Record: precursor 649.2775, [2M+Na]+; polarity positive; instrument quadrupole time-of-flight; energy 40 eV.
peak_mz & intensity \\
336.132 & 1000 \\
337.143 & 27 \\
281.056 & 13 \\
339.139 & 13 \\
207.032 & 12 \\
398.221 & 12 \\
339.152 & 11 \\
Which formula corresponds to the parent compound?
C17H19N3O3
Main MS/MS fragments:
336.132 C17H19N3NaO3+
How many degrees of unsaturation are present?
10
